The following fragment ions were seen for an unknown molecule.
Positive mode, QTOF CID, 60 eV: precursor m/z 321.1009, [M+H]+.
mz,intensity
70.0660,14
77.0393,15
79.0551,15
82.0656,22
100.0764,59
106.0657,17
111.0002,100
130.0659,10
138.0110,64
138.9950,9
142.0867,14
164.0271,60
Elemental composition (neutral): C16H17ClN2O3
SMILES: O=C(O)CC1CCCN1Cc1cc(-c2ccc(Cl)cc2)no1
